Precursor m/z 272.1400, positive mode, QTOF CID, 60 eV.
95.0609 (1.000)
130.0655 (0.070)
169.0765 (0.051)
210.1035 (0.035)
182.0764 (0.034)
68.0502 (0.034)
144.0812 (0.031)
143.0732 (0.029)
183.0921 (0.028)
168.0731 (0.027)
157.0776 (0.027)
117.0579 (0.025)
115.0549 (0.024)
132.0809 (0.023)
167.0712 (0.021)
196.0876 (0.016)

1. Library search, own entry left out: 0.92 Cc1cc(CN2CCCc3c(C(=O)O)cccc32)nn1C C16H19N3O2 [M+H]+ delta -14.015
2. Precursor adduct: [M+H]+
3. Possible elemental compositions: C12H18FN3O3 (-1.8 ppm), C15H17N3O2 (+2.4 ppm), C10H18ClN7 (+5.5 ppm), C8H14FN9O (+8.1 ppm); 18 CHNOPSFCl formulas within 10 ppm
4. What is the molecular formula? C15H17N3O2
5. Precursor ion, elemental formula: C15H18N3O2+
6. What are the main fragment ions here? 210.1035 C13H12N3+, 169.0765 C11H9N2+, 144.0812 C10H10N+, 130.0655 C9H8N+, 95.0609 C5H7N2+, 68.0502 C4H6N+
7. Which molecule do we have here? 1-[(1-methyl-1H-pyrazol-3-yl)methyl]-1,2,3,4-tetrahydroquinoline-5-carboxylic acid
8. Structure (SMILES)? Cn1ccc(CN2CCCc3c(C(=O)O)cccc32)n1
